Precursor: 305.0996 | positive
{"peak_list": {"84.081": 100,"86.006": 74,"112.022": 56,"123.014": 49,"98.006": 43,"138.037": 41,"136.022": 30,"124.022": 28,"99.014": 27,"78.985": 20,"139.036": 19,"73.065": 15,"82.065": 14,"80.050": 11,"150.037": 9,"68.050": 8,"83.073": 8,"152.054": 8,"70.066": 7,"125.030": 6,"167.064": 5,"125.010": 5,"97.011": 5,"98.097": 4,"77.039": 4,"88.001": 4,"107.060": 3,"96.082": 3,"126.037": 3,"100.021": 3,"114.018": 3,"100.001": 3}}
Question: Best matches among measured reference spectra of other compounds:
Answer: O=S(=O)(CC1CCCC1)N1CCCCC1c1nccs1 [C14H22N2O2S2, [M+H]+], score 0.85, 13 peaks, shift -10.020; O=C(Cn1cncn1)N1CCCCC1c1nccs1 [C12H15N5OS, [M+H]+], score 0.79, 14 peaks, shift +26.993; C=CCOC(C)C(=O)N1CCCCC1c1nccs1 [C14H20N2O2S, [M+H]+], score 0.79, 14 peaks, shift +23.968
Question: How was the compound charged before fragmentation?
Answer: [M+H]+
Question: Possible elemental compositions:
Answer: C7H15F3N6O2S (-2.0 ppm), C12H20N2O3S2 (+2.6 ppm), C9H13FN6O5 (-2.7 ppm), C7H12F4N6O3 (+5.3 ppm); 55 CHNOPSFCl formulas within 10 ppm
Question: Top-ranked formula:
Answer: C12H20N2O3S2
Question: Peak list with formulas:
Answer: 112.022 C5H6NS+, 86.006 C3H4NS+, 84.081 C5H10N+
Question: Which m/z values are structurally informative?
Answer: 84.081 = tetrahydropyridinium (piperidine type)
Question: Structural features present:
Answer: methoxy, sulfonamide, piperidine, thiazole
Question: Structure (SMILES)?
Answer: COC(C)CS(=O)(=O)N1CCCCC1c1nccs1
Question: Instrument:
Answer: Bruker timsTOF Pro 2
Question: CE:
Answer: 60 eV
Question: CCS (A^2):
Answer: 161.2
